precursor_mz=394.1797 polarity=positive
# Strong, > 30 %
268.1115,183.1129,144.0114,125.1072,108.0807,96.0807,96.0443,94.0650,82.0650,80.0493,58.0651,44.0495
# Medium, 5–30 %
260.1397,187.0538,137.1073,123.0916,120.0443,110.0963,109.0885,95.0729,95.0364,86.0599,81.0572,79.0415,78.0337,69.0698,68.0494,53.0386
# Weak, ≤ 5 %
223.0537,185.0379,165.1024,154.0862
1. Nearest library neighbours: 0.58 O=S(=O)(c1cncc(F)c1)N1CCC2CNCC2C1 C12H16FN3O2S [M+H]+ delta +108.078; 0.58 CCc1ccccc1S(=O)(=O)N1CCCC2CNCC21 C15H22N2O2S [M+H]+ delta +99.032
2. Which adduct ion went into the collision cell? [M+H]+
3. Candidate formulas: C19H27N3O4S (+0.5 ppm), C15H30ClF2NO6 (-1.4 ppm), C19H25ClFN5O (-1.9 ppm), C10H28ClN7O7 (-3.7 ppm); 50 CHNOPSFCl formulas within 5 ppm
4. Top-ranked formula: C19H27N3O4S
5. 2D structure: CC12CN(C(=O)COC3CCCC3)CC1CN(S(=O)(=O)c1cccnc1)C2
6. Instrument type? Orbitrap ID-X
7. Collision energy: NCE 60
